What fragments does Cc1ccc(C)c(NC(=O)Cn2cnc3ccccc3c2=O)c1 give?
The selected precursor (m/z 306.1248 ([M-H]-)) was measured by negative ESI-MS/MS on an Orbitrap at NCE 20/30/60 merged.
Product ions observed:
# Large (above 30% of base peak)
145.040,159.056,224.048,270.053,306.125
# Medium (5-30%)
41.998,70.029,98.024,168.021,177.067
# Small (below 5%)
131.061,252.043
